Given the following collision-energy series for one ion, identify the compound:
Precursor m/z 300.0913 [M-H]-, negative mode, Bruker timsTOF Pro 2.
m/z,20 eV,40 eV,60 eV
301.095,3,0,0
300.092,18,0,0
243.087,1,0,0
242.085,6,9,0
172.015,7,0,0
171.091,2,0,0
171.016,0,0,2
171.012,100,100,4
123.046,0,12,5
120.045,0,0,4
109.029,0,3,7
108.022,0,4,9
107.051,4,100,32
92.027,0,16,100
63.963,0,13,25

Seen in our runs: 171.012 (C7H7O3S-) tops the low-energy scan, 92.027 (C6H4O-) tops the high-energy scan.
1. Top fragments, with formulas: 171.012 C7H7O3S-; 107.051 C7H7O-; 92.027 C6H4O-; 63.963 O2S-
2. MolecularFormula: C13H19NO5S
3. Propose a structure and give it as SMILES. COc1cccc(S(=O)(=O)N(CC(=O)O)CC(C)C)c1
4. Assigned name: 2-[N-(2-methylpropyl)-3-methoxybenzenesulfonamido]acetic acid
